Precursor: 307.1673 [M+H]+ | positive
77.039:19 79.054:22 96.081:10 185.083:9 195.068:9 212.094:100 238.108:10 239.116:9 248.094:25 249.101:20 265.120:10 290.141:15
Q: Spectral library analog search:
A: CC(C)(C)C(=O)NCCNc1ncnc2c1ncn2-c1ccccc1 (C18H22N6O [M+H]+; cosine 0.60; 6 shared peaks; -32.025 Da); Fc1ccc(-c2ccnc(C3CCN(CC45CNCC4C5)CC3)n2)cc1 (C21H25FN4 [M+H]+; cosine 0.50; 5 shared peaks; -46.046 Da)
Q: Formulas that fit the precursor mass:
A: C14H27FN2S2 (+0.2 ppm), C15H27ClO4 (+0.8 ppm), C17H18N6 (+2.4 ppm), C9H19F5N6 (+2.9 ppm), C16H23ClN4 (-3.6 ppm); 25 CHNOPSFCl formulas within 10 ppm
Q: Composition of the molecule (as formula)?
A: C17H18N6
Q: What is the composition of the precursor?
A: C17H19N6+
Q: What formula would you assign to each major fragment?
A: 249.101 C14H11N5+; 248.094 C14H10N5+; 212.094 C11H10N5+; 79.054 C6H7+; 77.039 C6H5+
Q: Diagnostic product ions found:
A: 77.039 = phenyl
Q: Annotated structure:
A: NC12CCC1CN(c1ncnc3c1cnn3-c1ccccc1)C2
Q: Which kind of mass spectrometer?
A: Bruker timsTOF Pro 2
Q: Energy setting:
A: 40 eV
Q: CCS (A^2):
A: 175.4
